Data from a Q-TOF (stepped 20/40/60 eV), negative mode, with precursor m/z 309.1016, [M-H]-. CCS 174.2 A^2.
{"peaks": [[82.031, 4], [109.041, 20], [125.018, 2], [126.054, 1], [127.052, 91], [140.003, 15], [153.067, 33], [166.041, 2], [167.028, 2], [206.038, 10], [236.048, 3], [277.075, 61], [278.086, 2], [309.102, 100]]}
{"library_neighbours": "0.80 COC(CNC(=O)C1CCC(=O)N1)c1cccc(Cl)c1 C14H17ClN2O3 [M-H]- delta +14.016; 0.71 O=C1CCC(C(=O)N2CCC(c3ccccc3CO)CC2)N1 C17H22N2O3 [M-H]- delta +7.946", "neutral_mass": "310.1084", "formula": "C15H19ClN2O3", "groups": "amide, lactam, methoxy, benzene ring, aryl chloride", "smiles": "COC(c1ccc(Cl)cc1)C(C)NC(=O)C1CCC(=O)N1"}
